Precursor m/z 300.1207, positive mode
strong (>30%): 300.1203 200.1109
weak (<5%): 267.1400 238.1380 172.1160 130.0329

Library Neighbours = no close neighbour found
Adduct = [M+H]+
Formula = C13H21N3OS2
Fragments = 200.1109 C10H18NOS+; 130.0329 C5H8NOS+
Groups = lactam; thioether
Smiles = Cc1nnc(SC2CCCN(CC(C)(C)C)C2=O)s1
Name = 1-(2,2-dimethylpropyl)-3-[(5-methyl-1,3,4-thiadiazol-2-yl)sulfanyl]piperidin-2-one
Instrument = Bruker timsTOF Pro 2
Collision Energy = 20 eV
Ccs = 167.5
